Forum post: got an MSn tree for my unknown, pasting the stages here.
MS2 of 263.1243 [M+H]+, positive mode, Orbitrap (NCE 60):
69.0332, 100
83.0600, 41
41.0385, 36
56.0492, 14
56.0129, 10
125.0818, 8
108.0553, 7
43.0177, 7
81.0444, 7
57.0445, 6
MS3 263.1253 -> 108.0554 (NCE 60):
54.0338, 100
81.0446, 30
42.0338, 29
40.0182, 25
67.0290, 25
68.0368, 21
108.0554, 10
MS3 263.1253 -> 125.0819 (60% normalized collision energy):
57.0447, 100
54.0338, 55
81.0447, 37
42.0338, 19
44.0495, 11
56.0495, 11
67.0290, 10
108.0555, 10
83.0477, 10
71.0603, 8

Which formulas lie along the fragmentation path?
C11H15N6O2+ -(C6H6N2O2)-> C5H9N4+
{"formula": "C11H14N6O2", "smiles": "Cc1nc(Cn2nnc(NC(=O)C3CC3)c2C)no1"}
